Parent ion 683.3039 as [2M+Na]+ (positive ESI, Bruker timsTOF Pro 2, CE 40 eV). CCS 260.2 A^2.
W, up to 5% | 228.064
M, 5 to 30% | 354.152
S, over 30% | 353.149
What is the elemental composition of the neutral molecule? C18H22N2O4
Which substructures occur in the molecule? amide; methoxy; benzene ring
Any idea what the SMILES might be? COc1ccc(OC)c(-c2cc(C(=O)N(C)C(C)C3CC3)no2)c1
